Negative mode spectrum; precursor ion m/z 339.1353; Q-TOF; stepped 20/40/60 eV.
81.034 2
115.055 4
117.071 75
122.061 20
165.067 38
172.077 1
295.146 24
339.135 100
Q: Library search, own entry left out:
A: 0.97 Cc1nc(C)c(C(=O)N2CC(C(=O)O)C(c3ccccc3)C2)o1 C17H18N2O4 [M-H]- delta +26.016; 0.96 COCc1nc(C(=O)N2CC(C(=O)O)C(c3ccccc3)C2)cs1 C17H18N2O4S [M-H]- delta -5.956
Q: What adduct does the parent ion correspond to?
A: [M-H]-
Q: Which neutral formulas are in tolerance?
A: C19H20N2O4 (+0.8 ppm), C15H24F3O3P (+3.1 ppm), C10H19F3N8S (+6.0 ppm), C10H25N6O3PS (-6.1 ppm); 64 CHNOPSFCl formulas within 10 ppm
Q: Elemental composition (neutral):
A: C19H20N2O4
Q: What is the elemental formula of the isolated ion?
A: C19H19N2O4-
Q: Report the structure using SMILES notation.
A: C1C(c2ccccc2)C(C(=O)O)CN1C(=O)c1oc(C2CC2)nc1C
